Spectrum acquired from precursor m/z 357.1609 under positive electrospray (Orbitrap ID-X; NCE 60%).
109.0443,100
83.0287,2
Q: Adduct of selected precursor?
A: [M+H]+
Q: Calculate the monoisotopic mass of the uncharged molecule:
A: 356.1536
Q: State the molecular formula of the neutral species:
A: C20H21FN2O3
Q: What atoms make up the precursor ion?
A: C20H22FN2O3+
Q: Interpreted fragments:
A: 109.0443 C7H6F+
Q: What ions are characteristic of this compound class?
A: 109.0443 = fluorobenzyl
Q: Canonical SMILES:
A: O=C(COc1ccccc1)NCC1CC(=O)N(Cc2ccc(F)cc2)C1
